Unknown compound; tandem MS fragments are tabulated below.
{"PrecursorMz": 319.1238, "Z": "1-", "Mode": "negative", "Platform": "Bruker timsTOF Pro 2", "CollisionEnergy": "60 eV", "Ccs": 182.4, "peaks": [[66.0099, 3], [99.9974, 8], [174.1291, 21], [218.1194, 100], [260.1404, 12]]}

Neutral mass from [M-H]-: 319.1238 + 1.0073 = 320.1311 Da.
Of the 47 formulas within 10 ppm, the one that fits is C15H20N4O2S (+1.2 ppm, RDBE 8).
What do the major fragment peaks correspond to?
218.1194 C13H16NO2-, loss of C2H3N3S
174.1291 C12H16N-, loss of C3H3N3O2S
99.9974 C2H2N3S-, loss of C13H17NO2
Putative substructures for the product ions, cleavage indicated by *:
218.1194 *C(=O)CNC(=O)C12CC3CC(CC(C3)C1)C2
99.9974 *Nc1nncs1
Verdict: O=C(CNC(=O)C12CC3CC(CC(C3)C1)C2)Nc1nncs1 (formula C15H20N4O2S).
Isomers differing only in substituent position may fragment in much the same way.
